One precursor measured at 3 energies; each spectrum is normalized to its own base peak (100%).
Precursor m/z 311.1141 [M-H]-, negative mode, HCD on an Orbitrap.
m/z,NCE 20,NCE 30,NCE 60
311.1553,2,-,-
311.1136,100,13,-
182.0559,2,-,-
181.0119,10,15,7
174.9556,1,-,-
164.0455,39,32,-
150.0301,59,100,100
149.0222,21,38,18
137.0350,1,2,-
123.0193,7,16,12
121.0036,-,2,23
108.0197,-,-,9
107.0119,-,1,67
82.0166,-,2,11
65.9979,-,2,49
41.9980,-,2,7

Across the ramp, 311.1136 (C16H15N4O3-) is the base peak at the low end and 150.0301 (C6H4N3O2-) at the high end.
FRAGMENTS	164.0455 C7H6N3O2-, 150.0301 C6H4N3O2-, 149.0222 C6H3N3O2-, 121.0036 C5HN2O2-, 107.0119 C4HN3O-
FORMULA	C16H16N4O3
NAME	N-(4-ETHYLPHENYL)-2-{3-METHYL-4-OXO-4H,5H-[1,2]OXAZOLO[5,4-D]PYRIMIDIN-5-YL}ACETAMIDE
SMILES	n1(CC(=O)Nc2ccc(CC)cc2)cnc2onc(C)c2c1=O
